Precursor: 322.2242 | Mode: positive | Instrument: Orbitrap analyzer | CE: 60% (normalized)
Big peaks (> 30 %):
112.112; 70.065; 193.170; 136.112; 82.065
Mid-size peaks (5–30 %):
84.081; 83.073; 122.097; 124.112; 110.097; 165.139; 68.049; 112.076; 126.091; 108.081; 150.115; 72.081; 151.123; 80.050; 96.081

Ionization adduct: [M+H]+. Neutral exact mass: 321.2165. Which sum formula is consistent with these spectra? C16H27N5O2. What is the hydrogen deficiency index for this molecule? 6. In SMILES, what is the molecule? CC(C)N1CCCC(N2CCCC(n3cc(CO)nn3)C2)C1=O.
